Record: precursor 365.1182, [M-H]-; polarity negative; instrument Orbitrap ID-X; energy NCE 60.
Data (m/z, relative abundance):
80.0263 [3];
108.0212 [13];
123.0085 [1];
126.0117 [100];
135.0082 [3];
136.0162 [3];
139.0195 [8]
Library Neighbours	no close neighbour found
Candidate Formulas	C25H18O3 (-0.3 ppm), C17H22N2O5S (+1.5 ppm), C22H19FO4 (-3.4 ppm), C13H26F3O4PS (+3.6 ppm), C18H15FN6O2 (+3.9 ppm); 55 CHNOPSFCl formulas within 5 ppm
Formula	C22H19FO4
Smiles	Cc1ccccc1-c1cccc(COc2ccc(OCC(=O)O)c(F)c2)c1
